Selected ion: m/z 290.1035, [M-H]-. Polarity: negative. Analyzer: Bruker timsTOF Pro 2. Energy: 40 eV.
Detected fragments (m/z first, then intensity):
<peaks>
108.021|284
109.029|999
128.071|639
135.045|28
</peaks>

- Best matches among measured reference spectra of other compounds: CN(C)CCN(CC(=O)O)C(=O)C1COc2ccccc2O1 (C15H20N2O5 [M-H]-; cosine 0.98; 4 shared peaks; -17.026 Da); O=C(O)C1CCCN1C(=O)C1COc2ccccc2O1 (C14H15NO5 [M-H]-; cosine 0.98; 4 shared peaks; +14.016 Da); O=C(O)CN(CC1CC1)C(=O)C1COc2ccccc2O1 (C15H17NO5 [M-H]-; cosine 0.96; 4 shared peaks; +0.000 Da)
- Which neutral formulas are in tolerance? C15H17NO5 (+0.4 ppm), C6H19F2N7S2 (-1.3 ppm), C16H21NS2 (-2.6 ppm), C10H20F3NO3S (-2.8 ppm), C10H17F4NO4 (+4.8 ppm); 29 CHNOPSFCl formulas within 10 ppm
- Chemical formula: C15H17NO5
- Deduced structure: O=C(O)C1CCCCN1C(=O)C1COc2ccccc2O1
